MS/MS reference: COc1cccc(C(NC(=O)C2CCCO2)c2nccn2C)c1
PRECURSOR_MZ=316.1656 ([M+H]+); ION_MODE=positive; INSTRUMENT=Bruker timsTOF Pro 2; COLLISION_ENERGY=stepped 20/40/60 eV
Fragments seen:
[136.076,0.02|157.076,0.29|158.084,0.23|185.071,0.05|186.079,0.55|201.103,1.00|316.166,0.22]
